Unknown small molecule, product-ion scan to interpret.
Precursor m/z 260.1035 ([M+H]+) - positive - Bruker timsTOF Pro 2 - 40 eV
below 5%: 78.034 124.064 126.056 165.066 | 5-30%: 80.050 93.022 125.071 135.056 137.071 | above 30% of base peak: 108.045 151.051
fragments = 151.051 C7H7N2O2+, 125.071 C6H9N2O+, 108.045 C6H6NO+
formula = C13H13N3O3
smiles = COc1ccnc(NC(=O)c2cc(C3CC3)no2)c1
